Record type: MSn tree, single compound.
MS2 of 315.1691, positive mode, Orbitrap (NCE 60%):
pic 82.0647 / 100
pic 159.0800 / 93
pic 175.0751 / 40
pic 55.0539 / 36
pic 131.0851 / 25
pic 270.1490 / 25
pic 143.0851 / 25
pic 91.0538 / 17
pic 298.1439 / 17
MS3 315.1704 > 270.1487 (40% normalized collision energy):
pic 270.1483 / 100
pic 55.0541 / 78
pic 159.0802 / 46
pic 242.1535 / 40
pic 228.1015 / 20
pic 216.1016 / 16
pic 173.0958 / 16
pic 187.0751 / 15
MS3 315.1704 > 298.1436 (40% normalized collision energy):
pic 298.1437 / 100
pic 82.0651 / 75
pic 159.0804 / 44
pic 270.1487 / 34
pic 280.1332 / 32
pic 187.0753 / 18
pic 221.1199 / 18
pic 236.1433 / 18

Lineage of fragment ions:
C18H23N2O3+ -(CH3NO)-> C17H20NO2+
C18H23N2O3+ -(H3N)-> C18H20NO3+
1. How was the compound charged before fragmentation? [M+H]+
2. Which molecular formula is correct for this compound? C18H22N2O3
3. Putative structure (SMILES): Cc1ccc2c(CN3CCC(C(N)=O)CC3)cc(=O)oc2c1C
